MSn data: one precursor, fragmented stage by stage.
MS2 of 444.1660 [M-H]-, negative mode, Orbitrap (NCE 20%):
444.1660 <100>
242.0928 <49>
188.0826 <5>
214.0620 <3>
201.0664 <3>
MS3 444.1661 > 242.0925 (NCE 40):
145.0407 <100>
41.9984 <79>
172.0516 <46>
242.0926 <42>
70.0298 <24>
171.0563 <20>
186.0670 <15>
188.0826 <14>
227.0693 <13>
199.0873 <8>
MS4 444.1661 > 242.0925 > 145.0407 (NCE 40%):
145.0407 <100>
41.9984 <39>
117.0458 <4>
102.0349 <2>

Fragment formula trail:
C24H22N5O4- -(C11H10N2O2)-> C13H12N3O2- -(C5H7NO)-> C8H5N2O-
{"formula": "C24H23N5O4", "class": "Diazanaphthalenes / Benzodiazines", "smiles": "CC1NC2N(C1=O)c1ccccc1C2(O)CC1C(=O)NC(C)c2nc3ccccc3c(=O)n21", "name": "Fumiquinazoline a", "main_family": "Trichocomaceae"}
